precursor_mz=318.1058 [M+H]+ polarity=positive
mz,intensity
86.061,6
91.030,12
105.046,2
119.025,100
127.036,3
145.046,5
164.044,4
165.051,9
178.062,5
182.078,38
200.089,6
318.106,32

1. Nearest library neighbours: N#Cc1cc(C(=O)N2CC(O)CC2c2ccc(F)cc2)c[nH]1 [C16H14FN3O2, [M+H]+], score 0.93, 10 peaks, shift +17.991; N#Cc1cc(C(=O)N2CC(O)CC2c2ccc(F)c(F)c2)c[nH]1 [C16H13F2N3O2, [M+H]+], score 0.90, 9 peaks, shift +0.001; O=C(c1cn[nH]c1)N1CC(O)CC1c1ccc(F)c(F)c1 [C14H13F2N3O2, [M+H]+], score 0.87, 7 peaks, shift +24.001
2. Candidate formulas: C12H25Cl2NO2S (+0.7 ppm), C16H13F2N3O2 (+3.0 ppm), C10H15N5O7 (+4.3 ppm), C8H17F2N5O4S (+5.0 ppm), C12H20N3O3PS (+7.0 ppm); 54 CHNOPSFCl formulas within 10 ppm
3. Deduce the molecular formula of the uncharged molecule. C16H13F2N3O2
4. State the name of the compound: 4-[2-(2,5-difluorophenyl)-4-hydroxypyrrolidine-1-carbonyl]-1H-pyrrole-2-carbonitrile
5. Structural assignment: N#Cc1cc(C(=O)N2CC(O)CC2c2cc(F)ccc2F)c[nH]1
6. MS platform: Bruker timsTOF Pro 2
7. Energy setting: 20/40/60 eV combined
8. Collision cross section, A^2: 173.9
